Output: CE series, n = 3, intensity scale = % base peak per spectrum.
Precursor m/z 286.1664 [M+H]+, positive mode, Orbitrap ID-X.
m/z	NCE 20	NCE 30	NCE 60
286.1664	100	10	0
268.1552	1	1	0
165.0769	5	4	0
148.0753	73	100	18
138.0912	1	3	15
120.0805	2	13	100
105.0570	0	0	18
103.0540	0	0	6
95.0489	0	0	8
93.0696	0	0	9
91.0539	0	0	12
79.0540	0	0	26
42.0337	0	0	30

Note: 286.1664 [C15H20N5O+] is the top peak at low CE, replaced by 120.0805 [C8H10N+] once the energy is high.
1. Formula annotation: C15H19N5O
2. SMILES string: Cc1nnc(NC(=O)c2cccc(N(C)C)c2)n1C1CC1
